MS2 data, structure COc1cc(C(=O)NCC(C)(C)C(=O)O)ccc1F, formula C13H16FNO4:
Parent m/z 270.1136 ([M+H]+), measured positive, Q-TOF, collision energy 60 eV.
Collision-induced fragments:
(75.0238) 41.0
(77.0394) 23.7
(95.0296) 100.0
(97.0445) 10.2
(110.0171) 80.0
(125.0407) 36.8
(153.0373) 13.6
(153.0459) 10.5
